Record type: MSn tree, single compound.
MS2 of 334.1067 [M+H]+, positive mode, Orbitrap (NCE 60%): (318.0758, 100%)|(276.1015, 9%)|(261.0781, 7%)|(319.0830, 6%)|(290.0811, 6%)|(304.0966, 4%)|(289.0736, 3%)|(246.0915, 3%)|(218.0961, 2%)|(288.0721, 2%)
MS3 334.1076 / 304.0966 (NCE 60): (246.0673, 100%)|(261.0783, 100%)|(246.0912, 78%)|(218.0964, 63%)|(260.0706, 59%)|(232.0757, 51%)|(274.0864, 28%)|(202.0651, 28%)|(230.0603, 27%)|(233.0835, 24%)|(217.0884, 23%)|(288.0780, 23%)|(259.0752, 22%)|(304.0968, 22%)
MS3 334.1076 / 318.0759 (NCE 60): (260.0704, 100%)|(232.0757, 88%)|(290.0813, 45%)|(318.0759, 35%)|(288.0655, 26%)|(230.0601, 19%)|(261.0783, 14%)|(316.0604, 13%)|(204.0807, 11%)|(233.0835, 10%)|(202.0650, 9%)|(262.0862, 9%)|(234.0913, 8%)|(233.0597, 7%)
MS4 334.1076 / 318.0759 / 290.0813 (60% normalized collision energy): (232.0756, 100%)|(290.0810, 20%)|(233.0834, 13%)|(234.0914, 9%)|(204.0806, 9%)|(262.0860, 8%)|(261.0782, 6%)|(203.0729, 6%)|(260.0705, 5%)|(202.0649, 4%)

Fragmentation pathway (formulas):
C20H16NO4+, minus CH2O gives C19H14NO3+
C20H16NO4+, minus CH4 gives C19H12NO4+, minus CO gives C18H12NO3+
Predicted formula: C20H15NO4
State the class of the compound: Alkaloids and derivatives > Benzophenanthridine alkaloids
Natural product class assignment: Alkaloids; Tyrosine alkaloids
What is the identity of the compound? Dihydrosanguinarine
Give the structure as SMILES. CN1Cc2c(ccc3c2OCO3)-c2ccc3cc4c(cc3c21)OCO4
What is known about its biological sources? Chelidonium majus, Papaver somniferum, Papaver bracteatum and 37 more
